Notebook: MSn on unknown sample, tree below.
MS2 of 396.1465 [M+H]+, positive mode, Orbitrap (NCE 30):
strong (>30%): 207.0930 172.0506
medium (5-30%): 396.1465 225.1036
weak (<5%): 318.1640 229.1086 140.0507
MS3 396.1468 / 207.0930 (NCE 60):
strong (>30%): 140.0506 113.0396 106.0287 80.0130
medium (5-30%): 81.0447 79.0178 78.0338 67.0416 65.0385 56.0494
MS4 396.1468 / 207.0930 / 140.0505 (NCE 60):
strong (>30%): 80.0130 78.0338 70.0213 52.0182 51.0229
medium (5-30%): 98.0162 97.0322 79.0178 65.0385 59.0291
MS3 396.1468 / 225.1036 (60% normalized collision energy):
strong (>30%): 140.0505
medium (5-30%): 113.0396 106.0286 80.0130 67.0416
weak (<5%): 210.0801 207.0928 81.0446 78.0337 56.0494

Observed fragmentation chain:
C20H19FN5O3+, minus C9H7N3O2 gives C11H12FN2O+, minus C4H5N gives C7H7FNO+
C20H19FN5O3+, minus C9H5N3O gives C11H14FN2O2+
1. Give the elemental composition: C20H18FN5O3
2. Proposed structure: COc1ccc(C2=NOC(CNC(=O)c3cn[nH]c3-c3ccncc3)C2)cc1F
